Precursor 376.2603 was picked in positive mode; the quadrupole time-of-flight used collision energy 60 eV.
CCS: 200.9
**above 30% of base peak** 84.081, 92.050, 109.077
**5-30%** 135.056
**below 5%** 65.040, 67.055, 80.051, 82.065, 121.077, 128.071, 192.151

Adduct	[M+H]+
Precursor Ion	C21H34N3O3+
Formula	C21H33N3O3
Rdbe	7
Smiles	CC(C)CC(=O)N(Cc1ccccn1)C1CCN(C(=O)OC(C)(C)C)CC1
Name	tert-butyl 4-{3-methyl-N-[(pyridin-2-yl)methyl]butanamido}piperidine-1-carboxylate
